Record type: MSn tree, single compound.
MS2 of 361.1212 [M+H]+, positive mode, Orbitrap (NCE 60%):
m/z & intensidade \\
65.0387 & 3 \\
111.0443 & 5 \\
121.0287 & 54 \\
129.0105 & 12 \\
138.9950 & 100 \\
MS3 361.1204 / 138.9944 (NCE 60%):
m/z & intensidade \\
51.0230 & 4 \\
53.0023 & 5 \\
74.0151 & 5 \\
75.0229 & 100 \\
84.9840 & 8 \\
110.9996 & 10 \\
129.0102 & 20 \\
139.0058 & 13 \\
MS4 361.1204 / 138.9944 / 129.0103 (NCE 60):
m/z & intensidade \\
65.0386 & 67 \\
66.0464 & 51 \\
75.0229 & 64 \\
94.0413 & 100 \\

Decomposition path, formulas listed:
C20H22ClO4+, minus C13H18O3 gives C7H4ClO+
Formula	C20H21ClO4
Name	fenofibrate
Smiles	CC(C)OC(=O)C(C)(C)Oc1ccc(C(=O)c2ccc(Cl)cc2)cc1
